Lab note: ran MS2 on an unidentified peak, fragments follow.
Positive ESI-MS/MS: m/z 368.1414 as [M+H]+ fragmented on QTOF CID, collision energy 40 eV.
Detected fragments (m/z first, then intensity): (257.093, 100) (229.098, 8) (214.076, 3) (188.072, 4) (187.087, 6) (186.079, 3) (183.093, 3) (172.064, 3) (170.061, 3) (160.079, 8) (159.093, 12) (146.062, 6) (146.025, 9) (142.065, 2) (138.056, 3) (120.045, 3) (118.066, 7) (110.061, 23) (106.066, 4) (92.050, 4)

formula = C20H18FN3O3
smiles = Cc1noc(C)c1CC(=O)Nc1cccc(C(=O)Nc2cccc(F)c2)c1
